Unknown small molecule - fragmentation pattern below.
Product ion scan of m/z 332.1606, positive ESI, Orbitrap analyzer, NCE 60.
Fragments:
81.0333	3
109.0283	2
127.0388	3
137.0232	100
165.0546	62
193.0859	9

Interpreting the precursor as [M+H]+ gives M = 332.1606 - 1.0073, i.e. 331.1533 Da.
Considering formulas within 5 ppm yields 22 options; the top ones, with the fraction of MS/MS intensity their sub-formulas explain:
C17H21N3O4 +0.4 ppm, 100%
C12H22ClN7O2 +2.9 ppm, 100%
C14H22FN3O5 -3.1 ppm, 100%
Tied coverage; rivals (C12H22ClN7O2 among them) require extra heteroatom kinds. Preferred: C17H21N3O4, +0.4 ppm, RDBE 9.
My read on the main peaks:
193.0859 C11H13O3+, loss of C6H9N3O
165.0546 C9H9O3+, loss of C8H13N3O
Cleaved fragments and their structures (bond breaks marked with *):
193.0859 *C(=O)c1ccc(OCC)c(OCC)c1
Structure: CCOc1ccc(C(=O)NCCn2ncccc2=O)cc1OCC (C17H21N3O4).
